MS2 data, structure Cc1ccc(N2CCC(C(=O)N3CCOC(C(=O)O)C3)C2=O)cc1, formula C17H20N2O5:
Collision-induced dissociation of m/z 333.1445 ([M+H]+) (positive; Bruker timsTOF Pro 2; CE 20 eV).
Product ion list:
Major (above 30% of base peak): 287.140 333.145. Moderate (5-30%): 86.061 132.066 174.092 202.087. Minor (below 5%): 220.098 245.129.
